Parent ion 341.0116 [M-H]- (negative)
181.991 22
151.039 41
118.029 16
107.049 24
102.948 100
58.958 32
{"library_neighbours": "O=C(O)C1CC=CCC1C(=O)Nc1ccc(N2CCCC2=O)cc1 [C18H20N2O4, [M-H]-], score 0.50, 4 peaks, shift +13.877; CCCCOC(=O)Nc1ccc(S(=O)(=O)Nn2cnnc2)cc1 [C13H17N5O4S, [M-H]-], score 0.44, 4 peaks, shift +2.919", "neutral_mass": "342.0190", "formula": "C12H11ClN4O4S", "instrument": "Orbitrap ID-X", "collision_energy": "NCE 60%"}
